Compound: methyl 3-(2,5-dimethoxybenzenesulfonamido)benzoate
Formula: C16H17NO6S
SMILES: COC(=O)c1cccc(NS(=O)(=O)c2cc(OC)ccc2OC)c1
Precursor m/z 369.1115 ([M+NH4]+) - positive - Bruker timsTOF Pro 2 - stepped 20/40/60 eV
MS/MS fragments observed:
**Strong, > 30 %** 320.060 / 201.022 / 151.063 / 138.068 / 137.060 / 120.045 / 109.065 / 107.049 / 92.050 / 92.026 / 77.039
**Medium, 5–30 %** 214.017
Collision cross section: 185.4
